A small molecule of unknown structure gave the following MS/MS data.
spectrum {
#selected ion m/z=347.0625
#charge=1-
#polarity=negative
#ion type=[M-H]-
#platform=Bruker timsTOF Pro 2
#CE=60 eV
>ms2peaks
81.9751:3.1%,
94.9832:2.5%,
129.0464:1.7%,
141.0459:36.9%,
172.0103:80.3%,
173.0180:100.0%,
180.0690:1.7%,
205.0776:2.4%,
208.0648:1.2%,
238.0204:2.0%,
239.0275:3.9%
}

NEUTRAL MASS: 348.0699
PRECURSOR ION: C17H16ClN2O2S-
FRAGMENTS: 173.0180 C9H5N2S-; 172.0103 C9H4N2S-; 141.0459 C9H5N2-
FORMULA: C17H17ClN2O2S
RDBE: 10
GROUPS: amide; pyridine; thiophene; aryl chloride
SMILES: O=C(Nc1cccnc1-c1ccc(Cl)s1)C1CCOC1C1CC1
